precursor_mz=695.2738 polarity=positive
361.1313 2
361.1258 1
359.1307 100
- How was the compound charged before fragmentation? [2M+Na]+
- Empirical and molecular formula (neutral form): C13H19F3N4O3
- Instrument: Bruker timsTOF Pro 2
- CE: 20 eV
- CCS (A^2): 235.2
